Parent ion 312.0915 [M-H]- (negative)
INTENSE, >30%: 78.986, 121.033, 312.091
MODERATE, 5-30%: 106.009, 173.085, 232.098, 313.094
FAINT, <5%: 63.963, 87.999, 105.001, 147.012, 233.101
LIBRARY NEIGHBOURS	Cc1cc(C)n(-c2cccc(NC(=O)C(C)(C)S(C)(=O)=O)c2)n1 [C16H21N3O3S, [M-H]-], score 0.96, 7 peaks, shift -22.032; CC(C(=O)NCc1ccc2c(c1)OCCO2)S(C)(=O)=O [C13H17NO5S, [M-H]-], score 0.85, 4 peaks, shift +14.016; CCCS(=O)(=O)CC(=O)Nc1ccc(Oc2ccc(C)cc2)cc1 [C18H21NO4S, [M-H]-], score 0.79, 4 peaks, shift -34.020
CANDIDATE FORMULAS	C14H19NO5S (+1.2 ppm), C7H17ClFN9S (-4.0 ppm), C16H21Cl2NO (-4.0 ppm); 46 CHNOPSFCl formulas within 10 ppm
FORMULA	C14H19NO5S
FRAGMENTS	232.098 C13H14NO3-, 121.033 C4H9O2S-, 78.986 CH3O2S-
GROUPS	ester, amide, sulfone, methoxy, benzene ring
SMILES	COC(=O)c1ccc(NC(=O)C(C)(C)S(C)(=O)=O)cc1C
NAME	methyl 4-(2-methanesulfonyl-2-methylpropanamido)-2-methylbenzoate
INSTRUMENT	Bruker timsTOF Pro 2
COLLISION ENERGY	stepped 20/40/60 eV
CCS	177.1
